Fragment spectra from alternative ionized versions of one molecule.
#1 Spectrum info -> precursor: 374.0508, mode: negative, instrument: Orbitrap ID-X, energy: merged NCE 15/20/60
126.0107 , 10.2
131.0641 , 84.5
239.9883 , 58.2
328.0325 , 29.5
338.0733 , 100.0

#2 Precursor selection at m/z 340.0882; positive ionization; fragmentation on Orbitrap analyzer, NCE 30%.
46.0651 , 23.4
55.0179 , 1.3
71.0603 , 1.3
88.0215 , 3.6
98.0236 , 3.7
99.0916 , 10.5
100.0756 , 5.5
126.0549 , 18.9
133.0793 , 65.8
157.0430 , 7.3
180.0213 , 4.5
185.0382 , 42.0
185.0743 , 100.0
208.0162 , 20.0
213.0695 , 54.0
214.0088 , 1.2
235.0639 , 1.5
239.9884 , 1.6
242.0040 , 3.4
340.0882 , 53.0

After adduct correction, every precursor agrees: 339.0814 from 374.0508 as [M+Cl]-; 339.0809 from 340.0882 as [M+H]+.
1. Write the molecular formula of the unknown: C15H18ClN3O2S
2. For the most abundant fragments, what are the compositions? from the [M+H]+ precursor, 213.0695 C9H13N2O2S+; 185.0743 C8H13N2OS+; 185.0382 C7H9N2O2S+; 133.0793 C5H13N2S+; 46.0651 C2H8N+
3. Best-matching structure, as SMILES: CCN=C1SC(C(=O)Nc2ccc(Cl)cc2)CC(=O)N1CC
